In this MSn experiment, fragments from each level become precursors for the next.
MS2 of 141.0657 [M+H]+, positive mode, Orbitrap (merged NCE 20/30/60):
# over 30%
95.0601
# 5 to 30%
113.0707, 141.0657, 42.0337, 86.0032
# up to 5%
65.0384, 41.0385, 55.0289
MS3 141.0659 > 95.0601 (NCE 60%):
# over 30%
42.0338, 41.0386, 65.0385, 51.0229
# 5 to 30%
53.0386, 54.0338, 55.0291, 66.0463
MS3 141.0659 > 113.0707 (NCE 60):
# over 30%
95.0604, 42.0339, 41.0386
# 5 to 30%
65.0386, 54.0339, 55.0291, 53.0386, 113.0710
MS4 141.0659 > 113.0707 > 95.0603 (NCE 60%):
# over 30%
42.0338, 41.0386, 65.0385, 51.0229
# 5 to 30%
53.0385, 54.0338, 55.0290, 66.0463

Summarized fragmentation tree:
C6H9N2O2+ -(CH2O2)-> C5H7N2+
C6H9N2O2+ -(CO)-> C5H9N2O+ -(H2O)-> C5H7N2+
{"formula": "C6H8N2O2", "smiles": "Cc1cc(CC(=O)O)n[nH]1"}
